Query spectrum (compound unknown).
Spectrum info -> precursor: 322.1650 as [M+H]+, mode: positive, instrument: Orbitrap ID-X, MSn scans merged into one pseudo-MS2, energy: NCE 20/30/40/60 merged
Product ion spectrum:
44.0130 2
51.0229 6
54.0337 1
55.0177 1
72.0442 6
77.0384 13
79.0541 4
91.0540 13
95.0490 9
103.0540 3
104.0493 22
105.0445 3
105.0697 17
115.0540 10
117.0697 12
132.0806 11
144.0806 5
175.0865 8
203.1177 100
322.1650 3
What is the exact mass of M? 321.1590. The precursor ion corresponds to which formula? C18H20N5O+. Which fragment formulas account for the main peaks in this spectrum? 203.1177 C12H15N2O+, 132.0806 C9H10N+, 117.0697 C9H9+, 104.0493 C7H6N+, 77.0384 C6H5+. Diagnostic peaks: 77.0384 = phenyl. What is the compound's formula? C18H19N5O. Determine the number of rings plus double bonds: 12. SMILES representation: CCC(=NNC(=O)CCn1nnc2ccccc21)c1ccccc1.
